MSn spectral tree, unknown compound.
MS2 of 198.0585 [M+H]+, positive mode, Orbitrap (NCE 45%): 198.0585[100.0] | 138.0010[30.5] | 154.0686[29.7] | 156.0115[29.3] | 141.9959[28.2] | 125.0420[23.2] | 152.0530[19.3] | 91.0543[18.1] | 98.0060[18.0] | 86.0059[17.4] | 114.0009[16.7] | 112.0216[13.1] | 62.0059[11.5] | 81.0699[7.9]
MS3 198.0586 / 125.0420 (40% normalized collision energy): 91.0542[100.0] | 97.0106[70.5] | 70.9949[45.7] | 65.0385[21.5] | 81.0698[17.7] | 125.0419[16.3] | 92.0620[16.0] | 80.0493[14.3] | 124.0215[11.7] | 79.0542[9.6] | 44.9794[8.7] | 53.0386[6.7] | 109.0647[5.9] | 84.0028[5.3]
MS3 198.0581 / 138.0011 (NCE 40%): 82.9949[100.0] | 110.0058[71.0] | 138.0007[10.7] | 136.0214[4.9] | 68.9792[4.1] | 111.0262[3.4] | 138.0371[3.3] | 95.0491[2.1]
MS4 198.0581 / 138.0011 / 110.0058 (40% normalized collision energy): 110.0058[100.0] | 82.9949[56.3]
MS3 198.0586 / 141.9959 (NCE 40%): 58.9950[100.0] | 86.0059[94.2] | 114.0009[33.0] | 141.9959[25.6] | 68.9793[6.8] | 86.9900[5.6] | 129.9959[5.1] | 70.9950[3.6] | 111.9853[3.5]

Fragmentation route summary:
C9H12NO2S+, minus C3H8O gives C6H4NOS+, minus CO gives C5H4NS+
C9H12NO2S+, minus C4H8 gives C5H4NO2S+
Formula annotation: C9H11NO2S
Q: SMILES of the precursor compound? O=C(O)c1scnc1C1CCCC1
